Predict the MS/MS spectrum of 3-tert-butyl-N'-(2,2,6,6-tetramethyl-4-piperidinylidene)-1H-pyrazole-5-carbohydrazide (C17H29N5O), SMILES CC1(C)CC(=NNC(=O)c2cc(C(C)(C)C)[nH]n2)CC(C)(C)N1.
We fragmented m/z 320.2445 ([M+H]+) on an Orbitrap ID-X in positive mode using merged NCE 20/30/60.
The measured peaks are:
138.1272=1.00 (C9H16N+)
98.0960=0.31 (C6H12N+)
169.0971=0.20
81.0331=0.17
121.1009=0.16 (C9H13+)
42.0336=0.07 (C2H4N+)
320.2438=0.05 (C17H30N5O+)
263.1858=0.05 (C14H23N4O+)
55.0539=0.04 (C4H7+)
96.0804=0.04 (C6H10N+)
93.0695=0.04 (C7H9+)
223.1547=0.04 (C11H19N4O+)
